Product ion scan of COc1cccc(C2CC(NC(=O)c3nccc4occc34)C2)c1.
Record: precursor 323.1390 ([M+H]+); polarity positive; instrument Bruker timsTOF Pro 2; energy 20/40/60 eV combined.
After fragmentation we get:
91.0546/0.349 [C7H7+];103.0548/0.109 [C8H7+]
105.0703/0.078 [C8H9+];107.0495/0.097 [C7H7O+]
115.0548/0.058 [C9H7+];118.0292/0.187 [C7H4NO+]
119.0496/0.084 [C8H7O+];121.0653/0.213 [C8H9O+]
128.0623/0.122 [C10H8+];129.0700/0.131 [C10H9+]
131.0496/0.191 [C9H7O+];146.0240/0.058 [C8H4NO2+]
146.0732/0.249 [C10H10O+];161.0966/1.000 [C11H13O+]
163.0507/0.150 [C8H7N2O2+];323.1397/0.260 [C19H19N2O3+]
Collision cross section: 186.5
